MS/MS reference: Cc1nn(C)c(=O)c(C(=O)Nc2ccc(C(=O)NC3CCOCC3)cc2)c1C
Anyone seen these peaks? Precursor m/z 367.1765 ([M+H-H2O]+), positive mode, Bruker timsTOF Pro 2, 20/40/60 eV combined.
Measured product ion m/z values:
m/z (Th)       Rel. Int. %    label
78.0346        3              C5H4N+
93.0452        20             C5H5N2+
120.0563       54             C6H6N3+
121.0290       9
146.0719       91
149.0242       38
311.1151       100            C16H15N4O3+
367.1774       23             C20H23N4O3+
CCS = 202.0
